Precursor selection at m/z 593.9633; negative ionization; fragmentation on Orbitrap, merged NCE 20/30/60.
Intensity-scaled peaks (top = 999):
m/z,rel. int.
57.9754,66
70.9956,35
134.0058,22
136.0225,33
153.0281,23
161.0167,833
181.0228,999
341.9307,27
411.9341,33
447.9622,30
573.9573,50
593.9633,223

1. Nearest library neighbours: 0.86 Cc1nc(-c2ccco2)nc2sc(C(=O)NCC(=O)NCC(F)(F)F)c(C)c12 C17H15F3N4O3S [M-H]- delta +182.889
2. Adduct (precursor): [M-H]-
3. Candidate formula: C20H14Cl3F6N3O3S
4. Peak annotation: 573.9573 C20H12Cl3F5N3O3S-, 181.0228 C5H4F3N2O2-, 161.0167 C5H3F2N2O2-, 136.0225 C7H6NS-
5. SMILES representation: Cc1cc(C2=NOC(c3cc(Cl)c(Cl)c(Cl)c3)(C(F)(F)F)C2)sc1C(=O)NCC(=O)NCC(F)(F)F
6. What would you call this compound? Lotilaner
